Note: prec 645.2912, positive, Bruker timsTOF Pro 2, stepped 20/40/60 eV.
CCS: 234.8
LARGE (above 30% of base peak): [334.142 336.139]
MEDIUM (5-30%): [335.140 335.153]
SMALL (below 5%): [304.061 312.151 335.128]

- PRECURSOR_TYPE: [2M+Na]+
- From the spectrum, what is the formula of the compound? C14H22ClN5O
- How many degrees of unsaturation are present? 6
